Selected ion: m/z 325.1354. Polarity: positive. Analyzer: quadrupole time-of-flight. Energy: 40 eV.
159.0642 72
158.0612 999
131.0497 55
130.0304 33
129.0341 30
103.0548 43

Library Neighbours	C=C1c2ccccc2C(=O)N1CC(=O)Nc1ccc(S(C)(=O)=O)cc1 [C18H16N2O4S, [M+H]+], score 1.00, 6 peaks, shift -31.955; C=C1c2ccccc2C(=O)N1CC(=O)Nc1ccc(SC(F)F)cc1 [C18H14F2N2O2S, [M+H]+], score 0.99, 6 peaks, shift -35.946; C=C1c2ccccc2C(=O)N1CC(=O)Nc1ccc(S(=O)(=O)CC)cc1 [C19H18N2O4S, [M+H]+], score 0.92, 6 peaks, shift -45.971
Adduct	[M+H]+
Formula	C19H17FN2O2
Smiles	C=C1c2ccccc2C(=O)N1CC(=O)NCCc1cccc(F)c1
